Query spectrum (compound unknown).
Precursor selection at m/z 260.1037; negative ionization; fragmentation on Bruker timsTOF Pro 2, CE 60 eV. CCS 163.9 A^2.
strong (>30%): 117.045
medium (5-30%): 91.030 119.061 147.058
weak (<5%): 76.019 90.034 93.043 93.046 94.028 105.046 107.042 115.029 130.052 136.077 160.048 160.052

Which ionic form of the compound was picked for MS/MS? [M-H]-. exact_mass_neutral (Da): 261.1113. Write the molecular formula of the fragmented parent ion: C13H14N3O3-. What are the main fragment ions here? 147.058 C8H7N2O-; 119.061 C7H7N2-; 117.045 C7H5N2-. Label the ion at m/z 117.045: C7H5N2-. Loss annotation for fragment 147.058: C5H7NO2. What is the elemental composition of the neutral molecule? C13H15N3O3. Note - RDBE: 8. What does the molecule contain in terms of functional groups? carboxylic acid, amide, pyridine, imidazole. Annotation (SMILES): CC(C)C(NC(=O)c1ccc2nccn2c1)C(=O)O. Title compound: (2S)-2-({imidazo[1,2-a]pyridin-6-yl}formamido)-3-methylbutanoic acid.
